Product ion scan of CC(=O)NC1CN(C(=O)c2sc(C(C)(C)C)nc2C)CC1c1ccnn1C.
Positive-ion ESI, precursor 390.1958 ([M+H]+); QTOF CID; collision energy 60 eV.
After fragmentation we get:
182.0640 | 536 / 168.0479 | 168 / 167.0404 | 171
166.0326 | 122 / 154.0691 | 550 / 152.0166 | 114
140.0533 | 328 / 139.0457 | 281 / 138.0380 | 86
133.0767 | 103 / 126.0013 | 345 / 121.0866 | 147
110.0970 | 126 / 101.0427 | 184 / 98.0066 | 999
70.9958 | 253
